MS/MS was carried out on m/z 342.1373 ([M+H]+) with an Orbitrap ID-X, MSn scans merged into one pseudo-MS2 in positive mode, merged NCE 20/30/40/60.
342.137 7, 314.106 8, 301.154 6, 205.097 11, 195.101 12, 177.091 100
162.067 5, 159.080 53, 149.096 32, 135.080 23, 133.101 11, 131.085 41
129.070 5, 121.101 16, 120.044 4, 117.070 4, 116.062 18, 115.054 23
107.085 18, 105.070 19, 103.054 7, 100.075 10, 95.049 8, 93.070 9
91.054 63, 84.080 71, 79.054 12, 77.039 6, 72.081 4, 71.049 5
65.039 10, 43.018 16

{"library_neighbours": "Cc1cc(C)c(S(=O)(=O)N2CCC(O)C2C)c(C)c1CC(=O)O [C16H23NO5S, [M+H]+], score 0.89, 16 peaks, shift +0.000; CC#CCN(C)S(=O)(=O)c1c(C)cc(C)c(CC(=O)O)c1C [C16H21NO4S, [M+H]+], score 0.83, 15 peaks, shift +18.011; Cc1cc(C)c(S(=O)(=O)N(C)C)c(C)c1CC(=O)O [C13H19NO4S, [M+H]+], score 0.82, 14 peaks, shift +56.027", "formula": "C16H23NO5S", "precursor_ion": "C16H24NO5S+", "fragments": "177.091 C11H13O2+; 91.054 C7H7+; 84.080 C5H10N+", "diagnostic_ions": "91.054 = benzyl/tropylium", "smiles": "Cc1cc(C)c(S(=O)(=O)N(C)C2CCOC2)c(C)c1CC(=O)O", "name": "2-{2,4,6-trimethyl-3-[methyl(oxolan-3-yl)sulfamoyl]phenyl}acetic acid"}
